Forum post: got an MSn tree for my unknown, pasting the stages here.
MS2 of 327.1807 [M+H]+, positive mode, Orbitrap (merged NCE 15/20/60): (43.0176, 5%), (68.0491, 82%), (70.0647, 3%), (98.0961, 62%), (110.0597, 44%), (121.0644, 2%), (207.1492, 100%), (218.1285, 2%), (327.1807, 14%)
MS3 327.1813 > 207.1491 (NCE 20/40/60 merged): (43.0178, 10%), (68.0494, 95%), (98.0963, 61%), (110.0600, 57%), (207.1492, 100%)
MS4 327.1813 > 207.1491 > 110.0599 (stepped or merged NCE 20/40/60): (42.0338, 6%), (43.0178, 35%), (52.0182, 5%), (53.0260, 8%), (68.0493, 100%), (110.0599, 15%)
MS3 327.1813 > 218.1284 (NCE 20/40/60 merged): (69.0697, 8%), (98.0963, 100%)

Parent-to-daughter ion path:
C18H23N4O2+ -(C6H4N2O)-> C12H19N2O+ -(C6H11N)-> C6H8NO+
C18H23N4O2+ -(C6H7NO)-> C12H16N3O+
Formula: C18H22N4O2
Smiles: Cc1noc(C)c1CN1CCC(COc2cc(C#N)ccn2)CC1
